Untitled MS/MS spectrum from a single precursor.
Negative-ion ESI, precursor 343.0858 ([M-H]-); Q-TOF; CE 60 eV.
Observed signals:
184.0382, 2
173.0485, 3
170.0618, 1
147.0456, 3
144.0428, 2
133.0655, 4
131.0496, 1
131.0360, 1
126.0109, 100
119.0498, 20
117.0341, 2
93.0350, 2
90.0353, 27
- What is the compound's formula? C18H17ClN2O3
- Structure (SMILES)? CN(CC(=O)Nc1ccccc1Cl)C(=O)C1COc2ccccc21
